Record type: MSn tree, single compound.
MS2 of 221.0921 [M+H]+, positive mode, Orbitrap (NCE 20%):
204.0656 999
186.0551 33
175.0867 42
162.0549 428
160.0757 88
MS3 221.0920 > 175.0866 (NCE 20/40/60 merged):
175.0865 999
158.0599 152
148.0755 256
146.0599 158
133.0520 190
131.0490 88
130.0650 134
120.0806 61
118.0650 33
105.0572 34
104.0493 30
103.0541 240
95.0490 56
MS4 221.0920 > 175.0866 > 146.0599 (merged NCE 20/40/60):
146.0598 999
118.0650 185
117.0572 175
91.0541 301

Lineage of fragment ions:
C11H13N2O3+ -(CH2O2)-> C10H11N2O+ -(CH3N)-> C9H8NO+
Formula	C11H12N2O3
Class	Indoles and derivatives / Tryptamines and derivatives
Np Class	Amino acids and Peptides / Small peptides / Aminoacids
Smiles	NC(Cc1c[nH]c2ccc(O)cc12)C(=O)O
Name	5-hydroxy-L-tryptophan
